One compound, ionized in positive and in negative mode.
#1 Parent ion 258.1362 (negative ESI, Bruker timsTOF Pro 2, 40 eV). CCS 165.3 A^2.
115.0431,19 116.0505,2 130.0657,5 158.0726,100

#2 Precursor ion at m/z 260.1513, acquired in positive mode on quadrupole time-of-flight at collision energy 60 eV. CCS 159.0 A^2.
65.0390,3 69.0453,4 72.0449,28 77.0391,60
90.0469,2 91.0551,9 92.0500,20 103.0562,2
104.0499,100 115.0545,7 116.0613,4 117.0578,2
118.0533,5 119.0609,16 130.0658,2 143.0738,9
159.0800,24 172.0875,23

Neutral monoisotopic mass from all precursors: 259.1435 from 258.1362 as [M-H]-, 259.1440 from 260.1513 as [M+H]+.
1. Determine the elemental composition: C13H17N5O
2. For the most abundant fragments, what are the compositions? from the [M+H]+ precursor, 172.0875 C10H10N3+, 77.0391 C6H5+, 72.0449 C3H6NO+, 69.0453 C3H5N2+
3. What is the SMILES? CN(C)C(=O)NCCc1nc(-c2ccccc2)n[nH]1
4. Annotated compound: 3,3-dimethyl-1-[2-(3-phenyl-1H-1,2,4-triazol-5-yl)ethyl]urea
